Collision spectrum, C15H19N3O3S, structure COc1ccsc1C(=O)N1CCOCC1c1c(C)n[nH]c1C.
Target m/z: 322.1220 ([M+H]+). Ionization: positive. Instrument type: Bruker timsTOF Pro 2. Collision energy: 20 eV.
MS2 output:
ProductMz,height (%),annotation
139.0867,2,C7H11N2O+
141.0010,100,C6H5O2S+
142.9977,6,
184.0434,56,C8H10NO2S+
186.0389,3,
208.1089,2,C10H14N3O2+
226.0537,11,C10H12NO3S+
322.1224,78,C15H20N3O3S+
Ion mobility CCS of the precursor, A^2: 174.4
